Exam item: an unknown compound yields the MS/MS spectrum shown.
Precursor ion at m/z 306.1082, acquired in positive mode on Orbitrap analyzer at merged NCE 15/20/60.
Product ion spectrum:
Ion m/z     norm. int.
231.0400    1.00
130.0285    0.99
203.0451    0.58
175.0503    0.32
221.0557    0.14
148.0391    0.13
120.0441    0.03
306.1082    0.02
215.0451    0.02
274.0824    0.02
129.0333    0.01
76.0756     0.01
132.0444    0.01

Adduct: [M+H]+. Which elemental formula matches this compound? C14H15N3O5. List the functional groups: carboxylic acid, amide, methoxy, benzene ring. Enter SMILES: c1ccc2c(C(=O)O)nn(CC(=O)NCCOC)c(=O)c2c1.
